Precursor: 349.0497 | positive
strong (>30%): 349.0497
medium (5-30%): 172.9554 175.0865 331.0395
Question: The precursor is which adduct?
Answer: [M+H]+
Question: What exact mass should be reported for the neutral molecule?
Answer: 348.0432
Question: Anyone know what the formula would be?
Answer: C17H14Cl2N2O2
Question: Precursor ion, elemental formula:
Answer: C17H15Cl2N2O2+
Question: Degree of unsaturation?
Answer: 11
Question: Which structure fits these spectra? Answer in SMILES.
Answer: O=C(Nc1ccc(N2CCCC2=O)cc1)c1ccc(Cl)c(Cl)c1
Question: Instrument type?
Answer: Orbitrap ID-X
Question: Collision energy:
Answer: NCE 30%
